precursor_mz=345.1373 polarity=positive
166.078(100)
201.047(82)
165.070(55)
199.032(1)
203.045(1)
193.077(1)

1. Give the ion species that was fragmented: [M+H]+
2. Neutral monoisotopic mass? 344.1292
3. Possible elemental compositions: C13H25FO7S (-1.4 ppm), C11H19F3N4O5 (-2.1 ppm), C19H21ClN2O2 (+2.5 ppm), C15H25N2O3PS (-6.8 ppm), C13H28O6S2 (-7.9 ppm); 72 CHNOPSFCl formulas within 10 ppm
4. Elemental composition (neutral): C19H21ClN2O2
5. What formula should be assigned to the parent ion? C19H22ClN2O2+
6. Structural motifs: carboxylic acid; tertiary amine; benzene ring; piperazine; aryl chloride
7. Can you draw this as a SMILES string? C(c1ccccc1)(c1ccccc1Cl)N1CCN(CC(=O)O)CC1
8. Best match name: 2-{4-[(2-chlorophenyl)(phenyl)methyl]piperazin-1-yl}acetic acid
9. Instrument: Bruker timsTOF Pro 2
10. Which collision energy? 40 eV
11. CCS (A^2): 179.5
